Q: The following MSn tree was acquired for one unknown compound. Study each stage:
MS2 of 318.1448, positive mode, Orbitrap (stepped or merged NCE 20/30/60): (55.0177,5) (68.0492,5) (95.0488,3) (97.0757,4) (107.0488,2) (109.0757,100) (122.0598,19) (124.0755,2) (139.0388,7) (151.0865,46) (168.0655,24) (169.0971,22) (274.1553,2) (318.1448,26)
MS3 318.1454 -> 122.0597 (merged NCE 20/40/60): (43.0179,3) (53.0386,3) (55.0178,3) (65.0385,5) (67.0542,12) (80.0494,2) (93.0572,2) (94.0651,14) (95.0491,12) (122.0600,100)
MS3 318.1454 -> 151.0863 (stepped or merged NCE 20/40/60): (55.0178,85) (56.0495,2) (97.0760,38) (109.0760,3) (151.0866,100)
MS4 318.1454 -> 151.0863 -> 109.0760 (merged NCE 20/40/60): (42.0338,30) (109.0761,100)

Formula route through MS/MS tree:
C16H20N3O4+ -(C9H12N2O3)-> C7H8NO+
C16H20N3O4+ -(C8H9NO3)-> C8H11N2O+ -(C2H2O)-> C6H9N2+
Which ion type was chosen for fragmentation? [M+H]+. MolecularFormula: C16H19N3O4. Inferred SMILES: C(CC(=O)N1CCc2occc2C1C(=O)O)c1cn(C)nc1C.
